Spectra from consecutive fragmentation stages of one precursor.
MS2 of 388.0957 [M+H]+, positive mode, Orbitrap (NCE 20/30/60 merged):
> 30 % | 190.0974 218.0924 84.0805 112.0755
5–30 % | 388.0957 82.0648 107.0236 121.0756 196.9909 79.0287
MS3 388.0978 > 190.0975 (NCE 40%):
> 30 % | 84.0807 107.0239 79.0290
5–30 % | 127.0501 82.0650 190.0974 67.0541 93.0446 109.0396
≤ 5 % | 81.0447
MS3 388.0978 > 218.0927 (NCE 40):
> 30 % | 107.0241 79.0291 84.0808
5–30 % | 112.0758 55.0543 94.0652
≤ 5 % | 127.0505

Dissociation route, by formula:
C18H16ClFN5O2+ -(C8H4ClFN2O)-> C10H12N3O+
C18H16ClFN5O2+ -(C7H4ClFN2)-> C11H12N3O2+
formula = C18H15ClFN5O2
smiles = C1(c2nc(-c3ccc(Cl)cc3F)no2)CCN(c2oc(C)nc2C#N)CC1
